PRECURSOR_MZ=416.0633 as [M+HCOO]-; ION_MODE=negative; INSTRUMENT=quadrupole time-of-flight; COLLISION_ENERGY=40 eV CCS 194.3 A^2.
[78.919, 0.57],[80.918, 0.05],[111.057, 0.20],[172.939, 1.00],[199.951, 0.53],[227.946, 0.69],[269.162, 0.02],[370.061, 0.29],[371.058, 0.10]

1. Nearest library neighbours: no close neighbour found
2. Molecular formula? C15H19BrFN3O2
3. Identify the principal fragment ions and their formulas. 199.951 C7H4BrFN-, 172.939 C6H3BrF-, 78.919 Br-
4. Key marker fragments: 78.919 = bromide
5. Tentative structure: CCC(=O)N1CCC(NC(=O)NCc2ccc(Br)c(F)c2)C1
6. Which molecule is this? 1-[(4-bromo-3-fluorophenyl)methyl]-3-(1-propanoylpyrrolidin-3-yl)urea
